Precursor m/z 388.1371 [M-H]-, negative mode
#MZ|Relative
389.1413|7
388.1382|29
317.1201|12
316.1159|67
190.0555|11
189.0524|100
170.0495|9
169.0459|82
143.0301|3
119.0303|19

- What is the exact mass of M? 389.1439
- Formula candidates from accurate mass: C21H21F2NO4 (+1.3 ppm), C17H26ClFN3O2P (+2.2 ppm), C13H26ClF2N5O2S (-5.1 ppm), C11H20ClF4N9 (-5.8 ppm), C18H23ClF3N3O (-9.8 ppm); 106 CHNOPSFCl formulas within 10 ppm
- Elemental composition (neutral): C21H21F2NO4
- Groups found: carboxylic acid; amide; benzene ring; aryl fluoride
- Which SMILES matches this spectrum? O=C(O)CCN(C(=O)c1ccc(-c2ccc(F)cc2)cc1F)C1CCOCC1
- MS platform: Bruker timsTOF Pro 2
- Energy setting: 20/40/60 eV combined
- Collision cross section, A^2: 199.5
